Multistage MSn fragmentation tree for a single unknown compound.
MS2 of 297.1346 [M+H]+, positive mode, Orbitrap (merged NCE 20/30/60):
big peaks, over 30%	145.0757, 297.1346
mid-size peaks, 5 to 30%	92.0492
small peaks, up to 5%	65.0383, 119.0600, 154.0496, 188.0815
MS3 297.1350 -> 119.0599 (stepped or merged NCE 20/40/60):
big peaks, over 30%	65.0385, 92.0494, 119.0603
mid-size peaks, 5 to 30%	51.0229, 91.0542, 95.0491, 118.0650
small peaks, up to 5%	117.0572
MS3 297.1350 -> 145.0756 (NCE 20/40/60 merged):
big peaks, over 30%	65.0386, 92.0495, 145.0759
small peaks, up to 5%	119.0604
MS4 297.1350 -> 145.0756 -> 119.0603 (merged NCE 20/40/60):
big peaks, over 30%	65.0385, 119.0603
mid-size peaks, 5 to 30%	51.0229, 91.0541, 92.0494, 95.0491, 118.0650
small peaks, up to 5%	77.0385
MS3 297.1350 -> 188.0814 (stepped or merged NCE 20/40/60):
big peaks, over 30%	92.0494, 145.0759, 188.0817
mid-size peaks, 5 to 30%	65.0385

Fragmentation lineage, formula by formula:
C16H17N4O2+ -(C9H10N2O2)-> C7H7N2+
C16H17N4O2+ -(C7H8N2O2)-> C9H9N2+ -(C2H2)-> C7H7N2+
C16H17N4O2+ -(C6H7NO)-> C10H10N3O+
{"formula": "C16H16N4O2", "smiles": "CC(NC(=O)c1cc(C2CC2)on1)c1nc2ccccc2[nH]1"}
